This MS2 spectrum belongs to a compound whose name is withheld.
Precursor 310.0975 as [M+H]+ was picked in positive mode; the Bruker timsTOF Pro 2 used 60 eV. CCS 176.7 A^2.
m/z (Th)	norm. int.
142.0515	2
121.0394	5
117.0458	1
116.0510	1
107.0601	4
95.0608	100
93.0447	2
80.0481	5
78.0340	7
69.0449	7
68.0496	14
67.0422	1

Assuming [M+H]+, subtracting the adduct gives 310.0975 - 1.0073 = 309.0902 Da for the neutral.
Formula: C12H15N5O3S, +2.1 ppm, RDBE 8 (one of 50 candidates at 10 ppm).
My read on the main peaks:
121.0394 C6H5N2O+, loss of C6H11N3O2S
95.0608 C5H7N2+, loss of C7H9N3O3S
80.0481 C5H6N+, loss of C7H10N4O3S
78.0340 C5H4N+, loss of C7H12N4O3S
69.0449 C3H5N2+, loss of C9H11N3O3S
Pretty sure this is CNS(=O)(=O)c1ccc(C(=O)NC(C)c2cc[nH]n2)cn1 - formula checks out as C12H15N5O3S.
